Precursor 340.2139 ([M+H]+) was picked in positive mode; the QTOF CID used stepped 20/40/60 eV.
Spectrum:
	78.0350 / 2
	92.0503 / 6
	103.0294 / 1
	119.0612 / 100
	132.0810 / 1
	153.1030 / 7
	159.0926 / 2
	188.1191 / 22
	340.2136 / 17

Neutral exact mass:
339.2059
For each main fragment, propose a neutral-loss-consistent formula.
188.1191 C11H14N3+, 153.1030 C8H13N2O+, 119.0612 C7H7N2+, 92.0503 C6H6N+
Determine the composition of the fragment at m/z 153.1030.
C8H13N2O+
For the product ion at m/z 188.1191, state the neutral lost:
C8H12N2O
Suggest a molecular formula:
C19H25N5O
Please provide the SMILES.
CN(C)Cc1cc(OC2CCN(Cc3cc(C#N)n(C)c3)C2)ccn1
What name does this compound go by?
4-{[3-({2-[(dimethylamino)methyl]pyridin-4-yl}oxy)pyrrolidin-1-yl]methyl}-1-methyl-1H-pyrrole-2-carbonitrile
